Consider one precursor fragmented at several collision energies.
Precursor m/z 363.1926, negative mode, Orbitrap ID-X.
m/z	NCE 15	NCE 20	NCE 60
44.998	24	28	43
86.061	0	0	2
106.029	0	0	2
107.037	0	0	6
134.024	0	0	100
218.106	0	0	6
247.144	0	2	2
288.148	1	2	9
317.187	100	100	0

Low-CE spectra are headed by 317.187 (C18H25N2O3-); high-CE spectra are headed by 134.024 (C7H4NO2-).
By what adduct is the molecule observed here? [M+HCOO]-
MS2 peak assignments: 317.187 C18H25N2O3-, 134.024 C7H4NO2-
What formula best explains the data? C18H26N2O3
Which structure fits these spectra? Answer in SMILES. C(C)Oc1ccc(NC(=O)C2CCN(C(=O)CCC)CC2)cc1
